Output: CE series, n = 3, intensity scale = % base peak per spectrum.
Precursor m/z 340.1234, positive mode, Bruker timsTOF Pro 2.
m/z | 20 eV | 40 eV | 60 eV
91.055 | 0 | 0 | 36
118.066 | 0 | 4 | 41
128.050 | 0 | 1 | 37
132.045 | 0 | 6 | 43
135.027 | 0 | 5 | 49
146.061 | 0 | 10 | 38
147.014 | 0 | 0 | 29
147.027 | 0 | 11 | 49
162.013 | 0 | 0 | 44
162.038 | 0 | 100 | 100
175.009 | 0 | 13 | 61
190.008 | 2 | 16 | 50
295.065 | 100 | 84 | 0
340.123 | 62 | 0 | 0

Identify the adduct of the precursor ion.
[M+H]+
Formula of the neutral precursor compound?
C17H17N5OS
Tentative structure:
CN(C)Cc1cccc(NC(=O)c2csc(-c3cnccn3)n2)c1
